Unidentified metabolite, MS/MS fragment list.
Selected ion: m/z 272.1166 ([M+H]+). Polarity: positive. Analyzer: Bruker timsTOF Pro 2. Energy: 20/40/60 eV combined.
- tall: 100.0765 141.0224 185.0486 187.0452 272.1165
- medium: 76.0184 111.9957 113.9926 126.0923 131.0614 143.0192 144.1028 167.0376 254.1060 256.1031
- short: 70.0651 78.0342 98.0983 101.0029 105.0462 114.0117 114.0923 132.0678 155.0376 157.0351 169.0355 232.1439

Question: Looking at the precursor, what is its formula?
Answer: C12H19ClN3O2+
Question: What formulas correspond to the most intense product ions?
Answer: 254.1060 C12H17ClN3O+, 185.0486 C8H10ClN2O+, 167.0376 C8H8ClN2+, 144.1028 C7H14NO2+, 141.0224 C6H6ClN2+, 126.0923 C7H12NO+, 111.9957 C5H3ClN+, 100.0765 C5H10NO+
Question: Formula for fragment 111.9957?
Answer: C5H3ClN+
Question: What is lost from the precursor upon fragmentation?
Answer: H2O (water) to 254.1060, C4H9NO (morpholine) to 185.0486
Question: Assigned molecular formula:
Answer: C12H18ClN3O2
Question: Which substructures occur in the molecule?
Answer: alcohol; tertiary amine; aniline nitrogen; pyridine; morpholine; aryl chloride
Question: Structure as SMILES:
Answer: OC(CNc1ccc(Cl)cn1)CN1CCOCC1
